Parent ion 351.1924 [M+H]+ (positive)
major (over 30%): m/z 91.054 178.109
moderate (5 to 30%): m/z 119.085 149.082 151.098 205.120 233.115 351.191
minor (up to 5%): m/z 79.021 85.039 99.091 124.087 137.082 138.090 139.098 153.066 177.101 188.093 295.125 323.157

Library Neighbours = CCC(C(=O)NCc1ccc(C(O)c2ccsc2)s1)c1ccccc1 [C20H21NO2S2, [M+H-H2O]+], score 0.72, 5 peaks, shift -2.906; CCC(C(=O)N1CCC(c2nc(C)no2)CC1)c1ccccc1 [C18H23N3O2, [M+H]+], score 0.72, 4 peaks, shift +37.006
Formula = C19H22N6O
Fragments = 233.115 C10H13N6O+; 205.120 C9H13N6+; 119.085 C9H11+; 91.054 C7H7+
Smiles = CCC(C(=O)Nc1cnn(-c2ncc(N(C)C)cn2)c1)c1ccccc1
Instrument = Orbitrap ID-X
Collision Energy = 45% (normalized)
